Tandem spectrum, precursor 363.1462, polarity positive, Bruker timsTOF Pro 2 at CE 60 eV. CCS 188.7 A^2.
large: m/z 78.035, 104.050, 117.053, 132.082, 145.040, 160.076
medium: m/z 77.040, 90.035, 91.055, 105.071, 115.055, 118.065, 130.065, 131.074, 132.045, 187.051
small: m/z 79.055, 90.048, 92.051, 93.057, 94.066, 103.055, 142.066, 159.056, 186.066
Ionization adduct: [M+H]+
Formula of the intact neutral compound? C20H18N4O3
Can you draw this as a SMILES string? Cc1onc(-c2ccccn2)c1C(=O)NC1CC(=O)N(c2ccccc2)C1
Which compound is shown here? 5-methyl-N-(5-oxo-1-phenylpyrrolidin-3-yl)-3-(pyridin-2-yl)-1,2-oxazole-4-carboxamide
